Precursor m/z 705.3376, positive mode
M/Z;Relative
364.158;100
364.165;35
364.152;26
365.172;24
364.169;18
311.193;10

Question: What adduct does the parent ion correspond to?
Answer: [2M+Na]+
Question: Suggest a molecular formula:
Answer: C19H23N3O3
Question: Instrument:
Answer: Bruker timsTOF Pro 2
Question: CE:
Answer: 40 eV
Question: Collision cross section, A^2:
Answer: 270.5
